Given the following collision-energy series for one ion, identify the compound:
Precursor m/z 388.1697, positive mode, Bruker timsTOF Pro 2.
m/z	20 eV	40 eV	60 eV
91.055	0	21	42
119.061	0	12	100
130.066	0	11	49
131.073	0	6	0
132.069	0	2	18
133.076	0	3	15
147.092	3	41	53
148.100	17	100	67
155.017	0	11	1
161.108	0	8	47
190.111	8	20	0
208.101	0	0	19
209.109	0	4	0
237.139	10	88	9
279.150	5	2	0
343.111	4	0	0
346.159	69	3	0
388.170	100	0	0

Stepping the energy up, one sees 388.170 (C20H26N3O3S+) lose its lead to 119.061 (C7H7N2+).
Q: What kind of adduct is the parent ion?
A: [M+H]+
Q: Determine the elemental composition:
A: C20H25N3O3S
Q: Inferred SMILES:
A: CC(=O)N1CCCN(Cc2cccc(S(=O)(=O)N(C)C)c2)c2ccccc21
Q: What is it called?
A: 3-[(5-acetyl-2,3,4,5-tetrahydro-1H-1,5-benzodiazepin-1-yl)methyl]-N,N-dimethylbenzene-1-sulfonamide
